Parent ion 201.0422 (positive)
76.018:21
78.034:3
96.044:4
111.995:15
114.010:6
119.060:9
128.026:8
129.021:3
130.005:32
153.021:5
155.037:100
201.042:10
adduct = [M+H]+
neutral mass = 200.0353
formula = C8H9ClN2O2
fragments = 155.037 C7H8ClN2+; 153.021 C7H6ClN2+; 119.060 C7H7N2+; 114.010 C5H5ClN+; 111.995 C5H3ClN+; 76.018 C5H2N+
neutral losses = CH2O2 (formic acid (or H2O + CO)) to 155.037
smiles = CN(CC(=O)O)c1ccc(Cl)cn1
name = 2-[(5-chloropyridin-2-yl)(methyl)amino]acetic acid
instrument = Orbitrap ID-X, MSn scans merged into one pseudo-MS2
collision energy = NCE 20/30/40/60 merged
